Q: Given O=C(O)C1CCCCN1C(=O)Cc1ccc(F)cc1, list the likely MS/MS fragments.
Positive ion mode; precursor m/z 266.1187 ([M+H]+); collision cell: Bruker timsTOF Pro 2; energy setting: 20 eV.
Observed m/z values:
Strong [> 30 %]: 84.0812 [C5H10N+], 130.0868 [C6H12NO2+]
Medium [5–30 %]: 109.0453 [C7H6F+], 220.1138 [C13H15FNO+], 266.1194 [C14H17FNO3+]
Collision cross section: 157.9
